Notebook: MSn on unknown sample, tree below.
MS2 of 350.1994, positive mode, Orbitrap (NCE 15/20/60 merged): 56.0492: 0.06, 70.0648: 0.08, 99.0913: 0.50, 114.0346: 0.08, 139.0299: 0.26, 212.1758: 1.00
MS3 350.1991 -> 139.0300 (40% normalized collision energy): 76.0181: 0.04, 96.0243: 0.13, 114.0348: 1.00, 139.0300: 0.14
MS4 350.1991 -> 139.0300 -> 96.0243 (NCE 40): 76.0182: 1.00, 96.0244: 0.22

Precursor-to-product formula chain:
C17H25FN5O2+ -(C11H21N3O)-> C6H4FN2O+ -(CHNO)-> C5H3FN+
1. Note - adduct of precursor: [M+H]+
2. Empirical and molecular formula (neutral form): C17H24FN5O2
3. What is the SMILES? O=C(CN1CCN(C(=O)Nc2ccc(F)cn2)CC1)N1CCCCC1
